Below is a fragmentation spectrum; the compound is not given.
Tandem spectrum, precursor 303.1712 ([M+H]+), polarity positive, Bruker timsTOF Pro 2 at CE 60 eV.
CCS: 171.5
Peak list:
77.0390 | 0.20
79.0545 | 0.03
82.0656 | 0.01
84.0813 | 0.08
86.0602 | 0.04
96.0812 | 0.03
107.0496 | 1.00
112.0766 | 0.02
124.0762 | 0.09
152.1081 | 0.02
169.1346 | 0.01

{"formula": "C17H22N2O3", "smiles": "O=C(Cc1ccc(O)cc1)N1CCC(N2CCCC2=O)CC1"}
